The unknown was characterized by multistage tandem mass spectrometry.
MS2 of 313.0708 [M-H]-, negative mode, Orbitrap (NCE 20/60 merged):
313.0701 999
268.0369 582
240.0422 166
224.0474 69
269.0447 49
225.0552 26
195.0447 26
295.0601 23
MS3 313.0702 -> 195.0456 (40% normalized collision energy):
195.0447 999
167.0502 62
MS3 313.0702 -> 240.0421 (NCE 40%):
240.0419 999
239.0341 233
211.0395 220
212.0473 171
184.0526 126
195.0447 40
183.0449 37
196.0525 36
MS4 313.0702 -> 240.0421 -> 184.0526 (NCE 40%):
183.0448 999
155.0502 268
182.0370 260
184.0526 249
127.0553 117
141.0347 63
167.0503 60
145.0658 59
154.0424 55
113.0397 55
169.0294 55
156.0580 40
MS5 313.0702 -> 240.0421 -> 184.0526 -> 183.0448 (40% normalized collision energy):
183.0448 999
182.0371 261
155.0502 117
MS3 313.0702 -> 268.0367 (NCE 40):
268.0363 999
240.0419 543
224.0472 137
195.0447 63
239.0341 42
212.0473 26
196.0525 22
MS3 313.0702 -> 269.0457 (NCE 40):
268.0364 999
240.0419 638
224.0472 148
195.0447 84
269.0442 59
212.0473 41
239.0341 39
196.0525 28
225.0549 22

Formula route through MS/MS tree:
C17H13O6- -(C4H6O4)-> C13H7O2-
C17H13O6- -(C3H5O2)-> C14H8O4- -(C2O2)-> C12H8O2- -(H)-> C12H7O2-
C17H13O6- -(C2H5O)-> C15H8O5-
C17H13O6- -(C2H4O)-> C15H9O5-
{"formula": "C17H14O6", "smiles": "CC(O)Cc1cc(O)c2c(c1)C(=O)c1cc(O)cc(O)c1C2=O", "name": "1,3,8-trihydroxy-6-[(2S)-2-hydroxypropyl]anthracene-9,10-dione", "reported_from": "Penicillium restrictum, Penicillium oxalicum, Echinaster echinophorus, Echinaster brasiliensis"}
